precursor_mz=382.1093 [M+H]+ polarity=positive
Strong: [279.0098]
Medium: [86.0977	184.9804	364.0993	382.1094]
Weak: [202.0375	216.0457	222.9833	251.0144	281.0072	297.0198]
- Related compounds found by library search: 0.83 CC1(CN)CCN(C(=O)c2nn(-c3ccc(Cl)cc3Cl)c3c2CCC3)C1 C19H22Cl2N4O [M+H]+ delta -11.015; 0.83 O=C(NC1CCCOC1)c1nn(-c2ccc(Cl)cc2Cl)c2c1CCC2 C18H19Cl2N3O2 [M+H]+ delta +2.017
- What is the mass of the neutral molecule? 381.1011
- Formulas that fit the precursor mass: C8H22Cl2FN9OS (-2.3 ppm), C18H21Cl2N3O2 (+2.5 ppm), C12H22ClF2NO8 (+4.8 ppm), C14H19ClF3N5S (+4.8 ppm); 144 CHNOPSFCl formulas within 10 ppm
- Give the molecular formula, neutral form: C18H21Cl2N3O2
- What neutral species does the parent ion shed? H2O (water) to 364.0993
- Report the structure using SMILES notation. CCN(CC(C)O)C(=O)c1nn(-c2ccc(Cl)cc2Cl)c2c1CCC2
- What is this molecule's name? 1-(2,4-dichlorophenyl)-N-ethyl-N-[(2R)-2-hydroxypropyl]-1H,4H,5H,6H-cyclopenta[c]pyrazole-3-carboxamide
- MS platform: Bruker timsTOF Pro 2
- CE: stepped 20/40/60 eV
- Collision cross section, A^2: 190.5
